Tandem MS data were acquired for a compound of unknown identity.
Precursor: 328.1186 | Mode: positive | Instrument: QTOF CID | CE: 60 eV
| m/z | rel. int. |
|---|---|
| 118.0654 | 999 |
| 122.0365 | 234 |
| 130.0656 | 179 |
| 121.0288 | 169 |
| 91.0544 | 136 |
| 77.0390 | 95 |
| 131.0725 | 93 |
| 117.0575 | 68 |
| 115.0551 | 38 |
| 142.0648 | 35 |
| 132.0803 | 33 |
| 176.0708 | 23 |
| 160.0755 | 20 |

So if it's [M+H]+, the molecule itself is 328.1186 - 1.0073 = 327.1113 Da.
Neutral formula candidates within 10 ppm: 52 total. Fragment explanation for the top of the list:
C11H17N7O3S -0.1 ppm, 100%
C15H18FNO6 -1.5 ppm, 100%
C18H17NO5 +2.0 ppm, 100%
Parsimony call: C18H17NO5 (+2.0 ppm, RDBE 11) beats C11H17N7O3S, which covers the fragments equally but needs more heteroatom kinds.
Annotated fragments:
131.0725 C9H9N+, loss of C9H9O5
130.0656 C9H8N+, loss of C9H10O5
122.0365 C7H6O2+, loss of C11H12NO3
121.0288 C7H5O2+, loss of C11H13NO3
118.0654 C8H8N+, loss of C10H10O5
117.0575 C8H7N+, loss of C10H11O5
115.0551 C9H7+, loss of C9H11NO5
91.0544 C7H7+, loss of C11H11NO5; benzyl/tropylium
77.0390 C6H5+, loss of C12H13NO5; phenyl
Which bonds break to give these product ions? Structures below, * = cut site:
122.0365 *Oc1ccccc1OC
121.0288 *Oc1ccccc1OC
118.0654 *C1CN(*)c2ccccc21
117.0575 *C1CN(*)c2ccccc21
The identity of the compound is COc1ccccc1OCC(=O)N1CC(C(=O)O)c2ccccc21, formula C18H17NO5.
Note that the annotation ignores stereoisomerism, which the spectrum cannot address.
